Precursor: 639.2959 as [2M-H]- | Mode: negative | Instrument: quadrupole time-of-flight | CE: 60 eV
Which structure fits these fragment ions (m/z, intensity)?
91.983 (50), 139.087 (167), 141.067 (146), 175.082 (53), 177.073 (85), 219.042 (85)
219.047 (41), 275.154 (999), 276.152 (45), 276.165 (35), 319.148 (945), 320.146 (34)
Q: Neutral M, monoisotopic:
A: 320.1518
Q: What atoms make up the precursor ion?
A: C24H47N8O8S2-
Q: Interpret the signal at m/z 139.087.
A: C7H11N2O-
Q: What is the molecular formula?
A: C12H24N4O4S
Q: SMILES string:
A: CC(C(=O)O)N1CCN(S(=O)(=O)N2CCN(C)CC2)CC1
Q: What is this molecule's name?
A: 2-{4-[(4-methylpiperazin-1-yl)sulfonyl]piperazin-1-yl}propanoic acid
